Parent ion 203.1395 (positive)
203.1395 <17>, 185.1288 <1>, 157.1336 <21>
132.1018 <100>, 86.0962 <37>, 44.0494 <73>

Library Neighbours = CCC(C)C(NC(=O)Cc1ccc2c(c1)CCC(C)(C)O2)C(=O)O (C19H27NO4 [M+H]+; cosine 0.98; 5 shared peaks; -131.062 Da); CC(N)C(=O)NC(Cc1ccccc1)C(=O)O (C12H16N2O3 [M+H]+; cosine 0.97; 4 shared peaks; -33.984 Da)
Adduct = [M+H]+
Formula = C9H18N2O3
Fragments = 157.1336 C8H17N2O+; 132.1018 C6H14NO2+; 86.0962 C5H12N+; 44.0494 C2H6N+
Class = Amino acids, peptides, and analogues
Np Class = Amino acids and Peptides > Small peptides
Name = l-alanyl-l-leucine
Smiles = CC(C)CC(NC(=O)C(C)N)C(=O)O
Instrument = Orbitrap ID-X
Collision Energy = NCE 15%
